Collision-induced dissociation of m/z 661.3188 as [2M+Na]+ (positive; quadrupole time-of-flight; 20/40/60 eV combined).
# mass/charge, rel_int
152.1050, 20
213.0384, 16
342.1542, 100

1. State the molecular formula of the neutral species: C15H21N5O3
2. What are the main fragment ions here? 342.1542 C15H21N5NaO3+; 213.0384 C8H6N4NaO2+; 152.1050 C7H15NNaO+
3. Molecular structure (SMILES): C1CCCC(CCO)N1C(=O)NCc1nc(-c2ccco2)n[nH]1
